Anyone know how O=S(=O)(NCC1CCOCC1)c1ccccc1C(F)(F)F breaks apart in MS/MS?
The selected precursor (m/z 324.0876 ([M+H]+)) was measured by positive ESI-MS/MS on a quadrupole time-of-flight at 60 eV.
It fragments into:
large (>30%)	145.0268
medium (5-30%)	79.0548	81.0703	95.0297	99.0816	102.0344
small (<5%)	77.0392	125.0200
CCS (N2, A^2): 159.7
